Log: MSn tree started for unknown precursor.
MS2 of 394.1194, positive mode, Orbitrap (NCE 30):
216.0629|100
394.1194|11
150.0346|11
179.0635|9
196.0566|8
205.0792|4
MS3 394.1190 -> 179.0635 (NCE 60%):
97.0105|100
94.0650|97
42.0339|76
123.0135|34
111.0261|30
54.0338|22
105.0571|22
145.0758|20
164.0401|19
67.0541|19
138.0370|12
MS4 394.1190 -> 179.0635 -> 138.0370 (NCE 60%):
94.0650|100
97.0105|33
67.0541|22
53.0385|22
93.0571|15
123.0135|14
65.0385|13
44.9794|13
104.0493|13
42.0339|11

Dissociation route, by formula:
C19H19F3N3OS+ -(C10H8F3NO)-> C9H11N2S+ -(C2H3N)-> C7H8NS+
ADDUCT	[M+H]+
FORMULA	C19H18F3N3OS
SMILES	s1cccc1-c1c(C)nn(CCNC(=O)c2ccccc2C(F)(F)F)c1C
